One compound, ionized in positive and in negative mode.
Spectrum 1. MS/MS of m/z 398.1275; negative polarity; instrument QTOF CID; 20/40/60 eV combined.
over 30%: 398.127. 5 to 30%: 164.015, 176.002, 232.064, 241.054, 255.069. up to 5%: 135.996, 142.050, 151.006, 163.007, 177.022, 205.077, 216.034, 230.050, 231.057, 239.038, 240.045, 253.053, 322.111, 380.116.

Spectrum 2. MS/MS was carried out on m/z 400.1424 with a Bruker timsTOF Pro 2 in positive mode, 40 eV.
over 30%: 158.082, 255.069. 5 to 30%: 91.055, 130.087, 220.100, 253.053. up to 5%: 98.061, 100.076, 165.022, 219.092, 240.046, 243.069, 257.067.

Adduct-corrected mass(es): 399.1348 from 398.1275 as [M-H]-; 399.1351 from 400.1424 as [M+H]+.
Question: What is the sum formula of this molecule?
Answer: C21H22ClN3O3
Question: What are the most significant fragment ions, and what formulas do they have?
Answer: from the [M-H]- precursor, 322.111 C19H17ClN3-, 255.069 C15H12ClN2-, 241.054 C14H10ClN2-, 232.064 C12H11ClN3-, 176.002 C8H3ClN3-
Question: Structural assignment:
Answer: n1(Cc2ccccc2)c(CN2CC(OC)CC2C(=O)O)nc2cc(Cl)ccc21
